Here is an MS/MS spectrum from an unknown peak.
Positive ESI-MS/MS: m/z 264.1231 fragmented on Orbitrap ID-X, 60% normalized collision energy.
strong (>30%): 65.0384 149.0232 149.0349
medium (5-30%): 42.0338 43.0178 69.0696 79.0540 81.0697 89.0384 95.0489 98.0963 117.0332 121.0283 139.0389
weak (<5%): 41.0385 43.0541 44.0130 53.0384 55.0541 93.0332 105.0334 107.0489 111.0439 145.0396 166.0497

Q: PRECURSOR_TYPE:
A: [M+H]+
Q: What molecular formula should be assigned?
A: C14H17NO4
Q: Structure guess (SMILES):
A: CC1(C)OCCC1NC(=O)c1ccc(C(=O)O)cc1
